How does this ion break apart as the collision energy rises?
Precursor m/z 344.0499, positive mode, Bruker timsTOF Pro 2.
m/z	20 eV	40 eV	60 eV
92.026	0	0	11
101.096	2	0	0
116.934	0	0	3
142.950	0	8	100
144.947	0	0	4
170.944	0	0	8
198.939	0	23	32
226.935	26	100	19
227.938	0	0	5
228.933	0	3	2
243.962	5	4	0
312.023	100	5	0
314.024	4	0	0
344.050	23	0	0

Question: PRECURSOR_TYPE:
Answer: [M+H]+
Question: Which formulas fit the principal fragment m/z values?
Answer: 312.023 C13H15BrNO3+; 226.935 C8H4BrO3+; 198.939 C7H4BrO2+; 92.026 C6H4O+
Question: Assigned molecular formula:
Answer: C14H18BrNO4
Question: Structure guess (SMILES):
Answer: CC(C)C(COC)NC(=O)c1cc(Br)cc(C(=O)O)c1
